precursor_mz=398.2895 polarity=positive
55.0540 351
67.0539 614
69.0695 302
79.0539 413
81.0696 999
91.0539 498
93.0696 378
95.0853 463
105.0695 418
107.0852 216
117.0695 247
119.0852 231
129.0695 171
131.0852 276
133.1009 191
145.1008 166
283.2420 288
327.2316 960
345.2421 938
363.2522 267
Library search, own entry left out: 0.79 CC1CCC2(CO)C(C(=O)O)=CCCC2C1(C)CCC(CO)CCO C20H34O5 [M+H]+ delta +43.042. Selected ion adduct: [M+NH4]+. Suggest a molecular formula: C22H36O5. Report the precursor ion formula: C22H40NO5+. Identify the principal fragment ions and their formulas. 345.2421 C22H33O3+, 327.2316 C22H31O2+, 81.0696 C6H9+. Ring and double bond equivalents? 5. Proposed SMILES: CCCCC(C)CC(O)C=CC1C(O)CC(=O)C1CCCCC=CC(=O)O. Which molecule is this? Limaprost. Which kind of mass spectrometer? Orbitrap ID-X, MSn scans merged into one pseudo-MS2. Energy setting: merged NCE 15/20/40/60.
